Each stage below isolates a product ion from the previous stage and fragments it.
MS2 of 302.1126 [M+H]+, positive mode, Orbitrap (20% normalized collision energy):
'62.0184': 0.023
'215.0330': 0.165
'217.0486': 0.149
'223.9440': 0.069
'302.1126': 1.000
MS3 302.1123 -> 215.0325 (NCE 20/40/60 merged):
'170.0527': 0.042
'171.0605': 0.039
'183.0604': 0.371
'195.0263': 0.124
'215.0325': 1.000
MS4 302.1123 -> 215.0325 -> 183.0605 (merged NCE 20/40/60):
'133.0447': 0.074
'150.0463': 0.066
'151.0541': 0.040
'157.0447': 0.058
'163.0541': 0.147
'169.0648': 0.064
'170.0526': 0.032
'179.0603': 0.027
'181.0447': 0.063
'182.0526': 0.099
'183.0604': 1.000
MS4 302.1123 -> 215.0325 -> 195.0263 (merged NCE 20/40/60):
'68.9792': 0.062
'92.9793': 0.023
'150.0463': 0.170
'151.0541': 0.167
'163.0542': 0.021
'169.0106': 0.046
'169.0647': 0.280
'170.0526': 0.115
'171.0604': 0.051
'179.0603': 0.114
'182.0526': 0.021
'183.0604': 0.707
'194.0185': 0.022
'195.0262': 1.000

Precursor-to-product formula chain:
C16H17FN3S+ -(C3H9N3)-> C13H8FS+ -(S)-> C13H8F+
C16H17FN3S+ -(C3H9N3)-> C13H8FS+ -(FH)-> C13H7S+
Empirical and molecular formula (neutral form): C16H16FN3S. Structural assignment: Fc1ccc(Sc2ccccc2CNC2=NCCN2)cc1.
